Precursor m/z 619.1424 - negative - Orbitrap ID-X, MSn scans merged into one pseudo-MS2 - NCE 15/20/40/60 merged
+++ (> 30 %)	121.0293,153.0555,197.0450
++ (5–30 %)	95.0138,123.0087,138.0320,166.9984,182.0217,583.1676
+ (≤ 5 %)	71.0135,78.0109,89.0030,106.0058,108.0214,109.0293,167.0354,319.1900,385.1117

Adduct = [M+Cl]-
Formula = C26H32O15
Precursor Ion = C26H32ClO15-
Fragments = 197.0450 C9H9O5-, 153.0555 C8H9O3-, 121.0293 C7H5O2-
Class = Hydrolyzable tannins
Groups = ester; phenol; alcohol; methoxy; glycoside; benzene ring
Smiles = COc1cc(C(=O)OCC2(O)COC(OC3C(Oc4ccc(O)cc4)OC(CO)C(O)C3O)C2O)cc(OC)c1O
Name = Seguinoside F
